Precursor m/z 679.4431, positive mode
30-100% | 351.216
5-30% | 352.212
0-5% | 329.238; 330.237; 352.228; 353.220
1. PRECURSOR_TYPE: [2M+Na]+
2. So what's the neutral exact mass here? 328.2263
3. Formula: C19H28N4O
4. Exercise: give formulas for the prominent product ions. 351.216 C19H28N4NaO+
5. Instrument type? Bruker timsTOF Pro 2
6. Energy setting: 40 eV
7. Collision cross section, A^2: 284.4
